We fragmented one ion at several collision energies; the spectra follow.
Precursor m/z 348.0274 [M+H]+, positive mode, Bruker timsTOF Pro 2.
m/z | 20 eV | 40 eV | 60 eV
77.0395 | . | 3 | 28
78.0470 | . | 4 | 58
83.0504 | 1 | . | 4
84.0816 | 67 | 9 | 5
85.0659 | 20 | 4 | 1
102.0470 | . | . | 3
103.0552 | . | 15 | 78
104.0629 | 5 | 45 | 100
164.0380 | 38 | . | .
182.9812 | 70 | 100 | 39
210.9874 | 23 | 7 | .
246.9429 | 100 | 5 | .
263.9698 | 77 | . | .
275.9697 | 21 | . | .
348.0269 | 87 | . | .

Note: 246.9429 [C8H8BrO2S+] is the top peak at low CE, replaced by 104.0629 [C8H8+] once the energy is high.
Question: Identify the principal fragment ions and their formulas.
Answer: 275.9697 C9H11BrNO2S+; 263.9698 C8H11BrNO2S+; 246.9429 C8H8BrO2S+; 182.9812 C8H8Br+; 164.0380 C5H10NO3S+; 104.0629 C8H8+; 103.0552 C8H7+; 85.0659 C5H9O+
Question: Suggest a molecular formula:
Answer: C13H18BrNO3S
Question: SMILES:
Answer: Cc1cc(S(=O)(=O)NCC2CCCO2)c(C)cc1Br
